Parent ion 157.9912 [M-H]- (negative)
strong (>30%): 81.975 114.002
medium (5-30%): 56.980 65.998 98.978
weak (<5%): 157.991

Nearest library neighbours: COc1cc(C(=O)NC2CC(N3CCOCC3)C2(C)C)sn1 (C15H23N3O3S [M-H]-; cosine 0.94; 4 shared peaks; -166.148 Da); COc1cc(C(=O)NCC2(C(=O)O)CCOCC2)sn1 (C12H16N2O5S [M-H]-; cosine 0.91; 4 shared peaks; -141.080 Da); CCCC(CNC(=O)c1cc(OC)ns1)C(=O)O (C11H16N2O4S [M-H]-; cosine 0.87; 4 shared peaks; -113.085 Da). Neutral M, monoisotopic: 158.9990. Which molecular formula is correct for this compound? C5H5NO3S. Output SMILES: COc1cc(C(=O)O)sn1. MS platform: Orbitrap ID-X. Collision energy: NCE 15%.
